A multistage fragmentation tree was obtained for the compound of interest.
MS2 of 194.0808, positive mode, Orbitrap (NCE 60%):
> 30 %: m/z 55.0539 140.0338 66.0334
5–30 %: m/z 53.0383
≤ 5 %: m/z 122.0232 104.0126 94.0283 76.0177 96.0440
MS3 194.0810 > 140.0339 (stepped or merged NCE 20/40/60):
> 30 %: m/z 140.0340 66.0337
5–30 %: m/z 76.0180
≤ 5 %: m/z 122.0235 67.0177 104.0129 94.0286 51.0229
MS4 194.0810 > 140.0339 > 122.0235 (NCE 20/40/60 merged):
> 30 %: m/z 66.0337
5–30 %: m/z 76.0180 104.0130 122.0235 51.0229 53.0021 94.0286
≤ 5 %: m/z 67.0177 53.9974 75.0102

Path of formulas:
C10H12NO3+ -(C4H6)-> C6H6NO3+ -(H2O)-> C6H4NO2+
{"adduct": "[M+H]+", "formula": "C10H11NO3", "name": "2-cyclobutoxypyridine-4-carboxylic acid", "smiles": "O=C(O)c1ccnc(OC2CCC2)c1"}
